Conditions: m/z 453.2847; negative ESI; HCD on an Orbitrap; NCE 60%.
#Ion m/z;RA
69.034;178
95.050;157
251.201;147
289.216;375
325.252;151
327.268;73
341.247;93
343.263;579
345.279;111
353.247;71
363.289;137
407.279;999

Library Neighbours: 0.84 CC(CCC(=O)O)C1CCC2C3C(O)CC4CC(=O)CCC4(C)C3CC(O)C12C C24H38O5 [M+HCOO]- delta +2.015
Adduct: [M+HCOO]-
Formula: C24H40O5
Fragments: 407.279 C24H39O5-, 343.263 C23H35O2-, 289.216 C19H29O2-
Neutral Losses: CH2O2 (formic acid from the adduct) to 407.279
Np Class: Terpenoids / Steroids / Cholane steroids
Smiles: CC(CCC(=O)O)C1CCC2C3C(O)CC4CC(O)CCC4(C)C3CC(O)C12C
Name: cholic acid
Reported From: Homo sapiens, Caenorhabditis elegans
